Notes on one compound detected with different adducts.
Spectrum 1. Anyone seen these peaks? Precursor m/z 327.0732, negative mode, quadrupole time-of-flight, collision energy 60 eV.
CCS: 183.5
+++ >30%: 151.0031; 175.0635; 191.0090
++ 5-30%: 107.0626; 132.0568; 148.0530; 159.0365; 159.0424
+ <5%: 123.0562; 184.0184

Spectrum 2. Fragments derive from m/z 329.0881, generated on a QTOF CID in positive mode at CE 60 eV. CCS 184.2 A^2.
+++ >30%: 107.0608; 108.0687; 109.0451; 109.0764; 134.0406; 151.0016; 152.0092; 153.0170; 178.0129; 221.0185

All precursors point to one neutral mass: 328.0805 from 327.0732 as [M-H]-; 328.0808 from 329.0881 as [M+H]+.
Formula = C16H13FN4OS
Fragments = from the [M+H]+ precursor, 221.0185 C10H6FN2OS+, 109.0764 C6H9N2+, 109.0451 C7H6F+, 108.0687 C6H8N2+, 107.0608 C6H7N2+
Smiles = Cc1cc(C(=O)Nc2nc(-c3cccc(F)c3)cs2)nc(C)n1
